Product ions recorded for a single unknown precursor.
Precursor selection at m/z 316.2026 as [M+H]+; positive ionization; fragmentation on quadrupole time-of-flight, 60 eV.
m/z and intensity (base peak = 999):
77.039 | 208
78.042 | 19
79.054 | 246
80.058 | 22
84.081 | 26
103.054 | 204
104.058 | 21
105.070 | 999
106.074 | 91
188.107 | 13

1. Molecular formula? C18H25N3O2
2. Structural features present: amide, lactam, tertiary amine, benzene ring
3. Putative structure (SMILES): CC1CCN1CC(=O)NCc1cccc(CN2CCCC2=O)c1
